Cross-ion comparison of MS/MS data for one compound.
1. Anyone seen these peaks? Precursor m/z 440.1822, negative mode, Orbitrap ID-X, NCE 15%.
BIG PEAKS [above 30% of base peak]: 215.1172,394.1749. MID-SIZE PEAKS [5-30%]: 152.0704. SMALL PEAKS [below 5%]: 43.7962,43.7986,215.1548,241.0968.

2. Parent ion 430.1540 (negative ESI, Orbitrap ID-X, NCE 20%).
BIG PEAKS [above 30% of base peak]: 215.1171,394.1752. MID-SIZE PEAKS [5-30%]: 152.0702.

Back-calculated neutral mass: 395.1840 from 440.1822 as [M+HCOO]-, 395.1846 from 430.1540 as [M+Cl]-.
1. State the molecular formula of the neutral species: C22H25N3O4
2. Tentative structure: COc1cc(NC(=O)Nc2ccc3c(c2)CCCN3C(=O)C2CC2)cc(OC)c1
